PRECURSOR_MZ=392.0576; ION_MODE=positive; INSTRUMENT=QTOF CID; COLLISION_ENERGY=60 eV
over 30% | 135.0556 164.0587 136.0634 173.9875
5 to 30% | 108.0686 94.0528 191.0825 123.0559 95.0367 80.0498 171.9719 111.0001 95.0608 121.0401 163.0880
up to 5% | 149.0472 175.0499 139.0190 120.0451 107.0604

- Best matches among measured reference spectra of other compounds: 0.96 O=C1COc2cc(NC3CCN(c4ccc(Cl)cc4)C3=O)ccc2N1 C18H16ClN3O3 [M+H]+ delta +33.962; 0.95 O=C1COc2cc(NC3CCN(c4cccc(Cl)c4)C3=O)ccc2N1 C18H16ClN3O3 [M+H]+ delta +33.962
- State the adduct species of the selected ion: [M+H]+
- exact_mass_neutral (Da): 391.0490
- Formula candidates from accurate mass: C18H15Cl2N3O3 (+3.3 ppm), C14H13N7O3S2 (-4.6 ppm), C10H19Cl2N5O5S (+4.9 ppm), C15H14ClF3N3O2P (+10.0 ppm); 191 CHNOPSFCl formulas within 10 ppm
- Formula: C18H15Cl2N3O3
- Write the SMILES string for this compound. O=C1COc2cc(NC3CCN(c4ccc(Cl)cc4Cl)C3=O)ccc2N1
